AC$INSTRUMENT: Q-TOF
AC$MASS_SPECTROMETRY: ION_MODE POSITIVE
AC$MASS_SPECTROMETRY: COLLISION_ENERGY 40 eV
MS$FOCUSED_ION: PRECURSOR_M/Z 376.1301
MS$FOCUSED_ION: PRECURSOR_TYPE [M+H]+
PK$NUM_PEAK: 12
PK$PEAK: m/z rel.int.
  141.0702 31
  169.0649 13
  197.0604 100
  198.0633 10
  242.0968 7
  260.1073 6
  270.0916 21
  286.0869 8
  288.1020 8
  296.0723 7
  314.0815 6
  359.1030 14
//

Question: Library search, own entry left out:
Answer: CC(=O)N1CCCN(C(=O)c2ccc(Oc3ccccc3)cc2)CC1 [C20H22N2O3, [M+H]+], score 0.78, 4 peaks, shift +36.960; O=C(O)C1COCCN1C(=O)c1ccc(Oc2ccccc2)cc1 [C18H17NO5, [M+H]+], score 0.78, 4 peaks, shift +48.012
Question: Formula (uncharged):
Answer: C21H17N3O4
Question: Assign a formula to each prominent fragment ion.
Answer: 359.1030 C21H15N2O4+, 296.0723 C20H10NO2+, 288.1020 C19H14NO2+, 286.0869 C19H12NO2+, 270.0916 C19H12NO+, 197.0604 C13H9O2+, 169.0649 C12H9O+, 141.0702 C11H9+
Question: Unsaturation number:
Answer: 15
Question: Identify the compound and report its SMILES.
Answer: NC(=O)c1cc(NC(=O)c2cccc(Oc3ccccc3)c2)cc(C(N)=O)c1
